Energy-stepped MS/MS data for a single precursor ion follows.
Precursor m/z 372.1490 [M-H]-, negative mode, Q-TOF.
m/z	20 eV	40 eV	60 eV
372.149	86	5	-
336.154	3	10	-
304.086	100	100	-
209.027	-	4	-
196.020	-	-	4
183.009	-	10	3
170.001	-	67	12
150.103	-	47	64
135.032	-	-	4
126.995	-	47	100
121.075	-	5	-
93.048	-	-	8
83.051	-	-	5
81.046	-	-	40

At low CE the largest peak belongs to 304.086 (C15H15ClN3O2-); by high CE, 126.995 (C6H4ClO-) is largest.
Question: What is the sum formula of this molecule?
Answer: C20H24ClN3O2
Question: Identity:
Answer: 1-[5-chloro-2-(cyclopentyloxy)benzoyl]-3-(1H-pyrazol-5-yl)piperidine
Question: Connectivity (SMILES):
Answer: O=C(c1cc(Cl)ccc1OC1CCCC1)N1CCCC(c2ccn[nH]2)C1
